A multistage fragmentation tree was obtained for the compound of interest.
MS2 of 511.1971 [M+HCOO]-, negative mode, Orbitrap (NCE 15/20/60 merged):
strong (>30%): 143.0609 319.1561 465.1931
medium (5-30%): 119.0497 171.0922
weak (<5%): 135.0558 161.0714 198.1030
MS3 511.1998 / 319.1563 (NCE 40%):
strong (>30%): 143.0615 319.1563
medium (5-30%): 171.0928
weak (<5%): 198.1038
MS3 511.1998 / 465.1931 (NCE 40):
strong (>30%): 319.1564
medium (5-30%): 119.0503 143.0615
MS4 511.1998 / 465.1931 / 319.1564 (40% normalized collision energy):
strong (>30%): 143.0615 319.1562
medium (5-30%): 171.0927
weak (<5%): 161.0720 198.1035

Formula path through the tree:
C29H27N4O5-, minus C10H8O4 gives C19H19N4O-
C29H27N4O5-, minus CH2O2 gives C28H25N4O3-, minus C9H6O2 gives C19H19N4O-
Question: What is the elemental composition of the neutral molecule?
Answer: C28H26N4O3
Question: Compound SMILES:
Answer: O=C(Nc1cccc(C(=O)N2CCC(c3c[nH]c4ncccc34)CC2)c1)C1Cc2ccccc2O1
